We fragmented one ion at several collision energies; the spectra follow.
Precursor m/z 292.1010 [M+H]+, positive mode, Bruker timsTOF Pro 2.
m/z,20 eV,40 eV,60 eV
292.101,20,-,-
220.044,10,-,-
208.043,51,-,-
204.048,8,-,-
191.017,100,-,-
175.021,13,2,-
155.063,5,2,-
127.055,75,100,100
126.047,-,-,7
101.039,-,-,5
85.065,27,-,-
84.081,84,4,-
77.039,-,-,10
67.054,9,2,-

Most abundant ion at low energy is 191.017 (C10H7O2S+); at high energy it is 127.055 (C10H7+).
Question: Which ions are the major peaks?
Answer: 208.043 C10H10NO2S+; 191.017 C10H7O2S+; 175.021 C10H7OS+; 127.055 C10H7+; 85.065 C5H9O+; 84.081 C5H10N+; 77.039 C6H5+
Question: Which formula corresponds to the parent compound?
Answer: C15H17NO3S
Question: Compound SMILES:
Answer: O=S(=O)(NCC1CCCO1)c1ccc2ccccc2c1
